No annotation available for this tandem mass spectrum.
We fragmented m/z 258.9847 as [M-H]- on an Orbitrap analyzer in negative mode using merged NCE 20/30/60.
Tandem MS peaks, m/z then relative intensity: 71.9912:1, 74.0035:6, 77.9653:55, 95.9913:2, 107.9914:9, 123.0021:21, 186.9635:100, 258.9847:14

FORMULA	C8H8N2O4S2
SMILES	N#Cc1sccc1S(=O)(=O)NCCC(=O)O
